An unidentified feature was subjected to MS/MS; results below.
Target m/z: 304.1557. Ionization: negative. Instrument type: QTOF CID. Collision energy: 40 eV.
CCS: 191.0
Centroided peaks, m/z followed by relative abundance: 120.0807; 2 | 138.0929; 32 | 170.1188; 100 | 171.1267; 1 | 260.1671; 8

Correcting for [M-H]-, the parent compound comes out at 304.1557 + 1.0073 = 305.1630 Da.
For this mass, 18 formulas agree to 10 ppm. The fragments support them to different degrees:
C17H23NO4 +0.9 ppm, 100%
C10H23N7O2S -1.4 ppm, 100%
C14H24FNO5 -2.9 ppm, 100%
C12H24ClN5O2 +3.7 ppm, 100%
Tie-break: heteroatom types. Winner C17H23NO4 (+0.9 ppm, RDBE 7); runner-up C10H23N7O2S needs more element kinds.
Top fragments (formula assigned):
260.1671 C16H22NO2-, loss of carbon dioxide (CO2)
170.1188 C9H16NO2-, loss of C8H6O2
138.0929 C8H12NO-, loss of C9H10O3
The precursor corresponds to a C17H23NO4 species with structure C1CCCC(C(OC)C(=O)NCc2ccc(C(=O)O)cc2)C1.
